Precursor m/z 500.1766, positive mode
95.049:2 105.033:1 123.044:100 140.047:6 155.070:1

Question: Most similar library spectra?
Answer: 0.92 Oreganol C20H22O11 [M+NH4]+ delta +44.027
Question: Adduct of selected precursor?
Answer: [M+NH4]+
Question: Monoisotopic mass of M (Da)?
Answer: 482.1424
Question: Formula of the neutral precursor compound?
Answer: C22H26O12
Question: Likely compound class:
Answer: Hydrolyzable tannins
Question: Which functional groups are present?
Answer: ester, phenol, alcohol, methoxy, glycoside, benzene ring
Question: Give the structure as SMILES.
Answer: COc1cc(C(=O)OCc2ccc(OC3OC(CO)C(O)C(O)C3O)c(O)c2)cc(OC)c1O
Question: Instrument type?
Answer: Orbitrap ID-X
Question: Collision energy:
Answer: NCE 60%
